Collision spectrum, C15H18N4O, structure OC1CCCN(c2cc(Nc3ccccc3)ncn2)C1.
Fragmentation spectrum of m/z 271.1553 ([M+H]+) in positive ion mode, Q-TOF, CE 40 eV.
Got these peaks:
# HIGH [over 30%]
225.114 [C13H13N4+] 271.156 [C15H19N4O+]
# MID [5 to 30%]
84.081 [C5H10N+] 143.061 [C9H7N2+] 145.076 [C9H9N2+] 199.099 [C11H11N4+] 253.145 [C15H17N4+]
# LOW [up to 5%]
82.065 [C5H8N+] 118.066 146.074 151.087 157.076 161.072 [C9H9N2O+] 170.072 [C10H8N3+] 172.087 [C10H10N3+] 185.083 [C10H9N4+] 209.106 211.098 [C12H11N4+]
CCS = 165.7
